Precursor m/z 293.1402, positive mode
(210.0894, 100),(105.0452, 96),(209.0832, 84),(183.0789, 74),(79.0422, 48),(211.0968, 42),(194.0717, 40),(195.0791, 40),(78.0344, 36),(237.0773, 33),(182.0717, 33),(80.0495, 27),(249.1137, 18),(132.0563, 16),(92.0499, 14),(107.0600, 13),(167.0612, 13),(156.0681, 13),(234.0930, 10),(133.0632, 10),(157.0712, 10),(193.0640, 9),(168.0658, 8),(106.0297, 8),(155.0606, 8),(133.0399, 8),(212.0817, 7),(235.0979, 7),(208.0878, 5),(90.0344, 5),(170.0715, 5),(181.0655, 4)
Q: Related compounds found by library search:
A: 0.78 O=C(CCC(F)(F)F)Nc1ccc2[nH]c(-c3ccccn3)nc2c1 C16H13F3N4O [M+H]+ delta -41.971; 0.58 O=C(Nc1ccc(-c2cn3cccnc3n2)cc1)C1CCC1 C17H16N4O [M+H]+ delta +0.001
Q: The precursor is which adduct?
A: [M+H]+
Q: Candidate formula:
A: C17H16N4O
Q: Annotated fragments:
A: 211.0968 C12H11N4+; 209.0832 C12H9N4+; 79.0422 C5H5N+
Q: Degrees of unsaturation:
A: 12
Q: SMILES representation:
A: CC1(C(=O)Nc2ccc3[nH]c(-c4ccccn4)nc3c2)CC1
Q: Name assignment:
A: 1-methyl-N-[2-(pyridin-2-yl)-1H-1,3-benzodiazol-5-yl]cyclopropane-1-carboxamide
Q: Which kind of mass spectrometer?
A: Bruker timsTOF Pro 2
Q: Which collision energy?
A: 60 eV
Q: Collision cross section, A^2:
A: 175.6
